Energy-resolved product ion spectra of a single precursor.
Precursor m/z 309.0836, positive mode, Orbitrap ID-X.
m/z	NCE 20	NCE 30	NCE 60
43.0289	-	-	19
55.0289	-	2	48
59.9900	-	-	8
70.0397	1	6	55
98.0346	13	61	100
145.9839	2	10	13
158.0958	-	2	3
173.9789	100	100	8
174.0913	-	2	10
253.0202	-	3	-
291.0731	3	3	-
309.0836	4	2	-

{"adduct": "[M+H]+", "formula": "C13H16N4OS2", "smiles": "CCc1cccc(C)c1NC(=O)CSc1nnc(N)s1"}
